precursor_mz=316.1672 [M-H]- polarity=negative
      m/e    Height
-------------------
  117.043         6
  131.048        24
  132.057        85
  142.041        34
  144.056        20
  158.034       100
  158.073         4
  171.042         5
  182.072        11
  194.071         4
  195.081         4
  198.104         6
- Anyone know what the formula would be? C17H23N3O3
- Fragment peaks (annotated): 198.104 C12H12N3-; 194.071 C12H8N3-; 182.072 C11H8N3-; 158.073 C9H8N3-; 158.034 C8H4N3O-; 144.056 C8H6N3-; 142.041 C8H4N3-; 132.057 C7H6N3-
- Structure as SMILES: CCn1c(NC(=O)C2(COC)CCOCC2)nc2ccccc21
- Any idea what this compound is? N-(1-ethyl-1H-1,3-benzodiazol-2-yl)-4-(methoxymethyl)oxane-4-carboxamide
- Instrument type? Bruker timsTOF Pro 2
- Collision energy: 60 eV
- Collision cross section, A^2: 177.7
